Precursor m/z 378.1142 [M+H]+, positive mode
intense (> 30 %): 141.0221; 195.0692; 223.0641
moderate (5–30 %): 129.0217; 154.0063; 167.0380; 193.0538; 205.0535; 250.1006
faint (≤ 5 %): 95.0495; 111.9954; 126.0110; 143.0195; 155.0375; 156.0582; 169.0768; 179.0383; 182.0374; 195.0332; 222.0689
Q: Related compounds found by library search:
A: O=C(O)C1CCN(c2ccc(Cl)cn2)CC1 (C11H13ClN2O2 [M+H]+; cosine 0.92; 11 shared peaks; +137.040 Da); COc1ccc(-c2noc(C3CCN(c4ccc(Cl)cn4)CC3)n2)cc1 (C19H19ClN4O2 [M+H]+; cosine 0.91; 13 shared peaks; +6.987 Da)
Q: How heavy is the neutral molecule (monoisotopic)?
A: 377.1062
Q: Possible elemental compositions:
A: C16H24ClNO5S (+1.5 ppm), C19H21Cl2N3O (+2.0 ppm), C17H20ClN5OS (-2.1 ppm), C19H16N5O2P (+7.3 ppm); 121 CHNOPSFCl formulas within 10 ppm
Q: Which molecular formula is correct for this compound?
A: C19H21Cl2N3O
Q: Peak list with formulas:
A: 223.0641 C11H12ClN2O+, 205.0535 C11H10ClN2+, 195.0692 C10H12ClN2+, 167.0380 C8H8ClN2+, 141.0221 C6H6ClN2+
Q: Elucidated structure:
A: CCN(C(=O)C1CCN(c2ccc(Cl)cn2)CC1)c1ccccc1Cl
Q: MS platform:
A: Bruker timsTOF Pro 2
Q: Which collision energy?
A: 40 eV
Q: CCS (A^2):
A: 186.4
